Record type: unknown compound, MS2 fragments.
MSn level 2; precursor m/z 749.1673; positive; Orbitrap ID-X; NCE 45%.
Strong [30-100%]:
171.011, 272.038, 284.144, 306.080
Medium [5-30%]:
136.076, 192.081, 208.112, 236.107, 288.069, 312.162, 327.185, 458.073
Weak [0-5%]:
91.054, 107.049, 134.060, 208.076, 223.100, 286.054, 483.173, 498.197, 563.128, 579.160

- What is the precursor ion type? [M+H]+
- Write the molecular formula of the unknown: C37H36N2O9S3
- What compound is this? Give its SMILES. CCN(Cc1cccc(S(=O)(=O)[O-])c1)c1ccc(C(=C2C=CC(=[N+](CC)Cc3cccc(S(=O)(=O)O)c3)C=C2)c2ccccc2S(=O)(=O)O)cc1
- Which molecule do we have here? Brillant blue
